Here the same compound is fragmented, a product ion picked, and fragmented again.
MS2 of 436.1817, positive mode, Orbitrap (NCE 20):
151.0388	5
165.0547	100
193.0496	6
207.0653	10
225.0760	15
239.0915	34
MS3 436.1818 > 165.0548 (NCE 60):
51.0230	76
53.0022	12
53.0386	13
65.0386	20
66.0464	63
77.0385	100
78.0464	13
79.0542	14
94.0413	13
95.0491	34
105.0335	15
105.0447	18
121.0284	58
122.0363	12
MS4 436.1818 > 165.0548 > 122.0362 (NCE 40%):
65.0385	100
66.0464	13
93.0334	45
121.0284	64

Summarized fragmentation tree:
C18H30NO11+ -(C9H21NO8)-> C9H9O3+ -(C2H3O)-> C7H6O2+
Adduct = [M+NH4]+
Formula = C18H26O11
Np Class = Terpenoids; Monoterpenoids
Name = oleoside dimethyl ester
Smiles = CC=C1C(OC2OC(CO)C(O)C(O)C2O)OC=C(C(=O)OC)C1CC(=O)OC
Main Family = Oleaceae
